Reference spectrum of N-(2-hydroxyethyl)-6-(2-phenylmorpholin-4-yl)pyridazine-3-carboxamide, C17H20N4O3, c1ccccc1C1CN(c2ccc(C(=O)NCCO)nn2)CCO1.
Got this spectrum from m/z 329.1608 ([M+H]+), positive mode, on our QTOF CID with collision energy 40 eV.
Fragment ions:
high (above 30% of base peak): [122.072 [C6H8N3+], 141.070, 148.051 [C7H6N3O+], 209.104 [C9H13N4O2+], 240.103, 268.108 [C15H14N3O2+], 329.160 [C17H21N4O3+]]
CCS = 185.5
